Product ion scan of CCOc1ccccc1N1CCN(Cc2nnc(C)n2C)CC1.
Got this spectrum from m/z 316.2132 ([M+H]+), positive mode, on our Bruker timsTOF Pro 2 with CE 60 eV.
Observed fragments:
70.0655/30 [C4H8N+] 93.0337/19 [C6H5O+] 98.0840/15 [C5H10N2+] 106.0654/30 [C7H8N+] 108.0443/15 [C6H6NO+] 120.0449/49 [C7H6NO+] 131.0627/16 132.0447/35 [C8H6NO+] 134.0606/94 [C8H8NO+] 148.0762/31 [C9H10NO+] 175.0871/100 [C10H11N2O+] 189.1028/17 [C11H13N2O+] 204.1260/58
